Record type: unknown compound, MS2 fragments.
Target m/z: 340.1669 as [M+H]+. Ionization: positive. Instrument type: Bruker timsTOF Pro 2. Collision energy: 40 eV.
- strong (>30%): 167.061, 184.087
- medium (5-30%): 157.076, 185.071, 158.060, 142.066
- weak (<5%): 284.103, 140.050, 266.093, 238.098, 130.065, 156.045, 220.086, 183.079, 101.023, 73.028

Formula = C19H21N3O3
Smiles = CC(C)(C)OC(=O)CCc1nc(Cc2cccc3cccnc23)no1
